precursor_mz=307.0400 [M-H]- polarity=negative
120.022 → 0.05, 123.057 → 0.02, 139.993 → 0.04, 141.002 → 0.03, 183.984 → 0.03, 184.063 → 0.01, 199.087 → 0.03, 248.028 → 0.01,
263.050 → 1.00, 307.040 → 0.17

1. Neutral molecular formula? C13H12N2O5S
2. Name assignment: 4-[(1-methyl-2-oxo-1,2-dihydropyridin-3-yl)sulfamoyl]benzoic acid
3. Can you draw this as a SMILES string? Cn1cccc(NS(=O)(=O)c2ccc(C(=O)O)cc2)c1=O
4. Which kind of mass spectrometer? Bruker timsTOF Pro 2
5. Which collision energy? 20 eV
6. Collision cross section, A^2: 163.8
